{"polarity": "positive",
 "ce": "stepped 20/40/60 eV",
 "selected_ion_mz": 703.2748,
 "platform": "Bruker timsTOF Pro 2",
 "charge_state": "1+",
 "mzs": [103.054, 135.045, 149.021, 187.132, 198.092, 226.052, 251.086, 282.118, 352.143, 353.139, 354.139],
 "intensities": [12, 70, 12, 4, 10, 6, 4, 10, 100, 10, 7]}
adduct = [2M+H]+
neutral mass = 351.1331
formula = C18H17N5O3
precursor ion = C36H35N10O6+
fragments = 135.045 C8H7O2+, 103.054 C8H7+
smiles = O=C(NCc1ccc2c(c1)OCO2)C(Cc1ccccc1)n1cnnn1
